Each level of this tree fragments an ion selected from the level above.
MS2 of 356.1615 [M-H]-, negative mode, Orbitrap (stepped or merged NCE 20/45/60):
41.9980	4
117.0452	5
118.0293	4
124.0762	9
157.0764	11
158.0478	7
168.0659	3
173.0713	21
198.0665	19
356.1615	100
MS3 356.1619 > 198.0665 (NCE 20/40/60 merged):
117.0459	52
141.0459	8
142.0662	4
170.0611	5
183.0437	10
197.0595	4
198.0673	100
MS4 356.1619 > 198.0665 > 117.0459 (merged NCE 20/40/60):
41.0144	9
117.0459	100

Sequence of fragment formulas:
C19H22N3O4- -(C8H14O3)-> C11H8N3O-
formula: C19H23N3O4
smiles: COc1ccccc1-c1nn(C)cc1C(=O)NC1CCC(C(=O)O)CC1
